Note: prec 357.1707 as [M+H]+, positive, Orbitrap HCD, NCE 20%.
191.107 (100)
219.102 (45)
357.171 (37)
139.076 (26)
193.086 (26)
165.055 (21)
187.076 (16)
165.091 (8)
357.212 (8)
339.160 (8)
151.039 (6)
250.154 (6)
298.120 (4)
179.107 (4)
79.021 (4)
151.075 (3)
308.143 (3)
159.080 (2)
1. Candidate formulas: C15H30Cl2N2O3 (+0.2 ppm), C14H21F5N4O (-0.4 ppm), C13H26ClFN4O4 (+2.1 ppm), C21H24O5 (+2.9 ppm); 31 CHNOPSFCl formulas within 5 ppm
2. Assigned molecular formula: C21H24O5
3. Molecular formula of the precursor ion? C21H25O5+
4. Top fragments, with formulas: 339.160 C21H23O4+; 219.102 C13H15O3+; 193.086 C11H13O3+; 191.107 C12H15O2+; 187.076 C12H11O2+; 165.091 C10H13O2+; 165.055 C9H9O3+; 139.076 C8H11O2+
5. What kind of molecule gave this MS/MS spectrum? Stilbenes
6. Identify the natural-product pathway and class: Shikimates and Phenylpropanoids; Lignans; Neolignans
7. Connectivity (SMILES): C=CCc1cc(OC)c(O)c(C(C)C(=O)c2ccc(OC)c(OC)c2)c1
8. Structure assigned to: Carinatone
9. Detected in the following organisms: Virola surinamensis, Virola pavonis and others
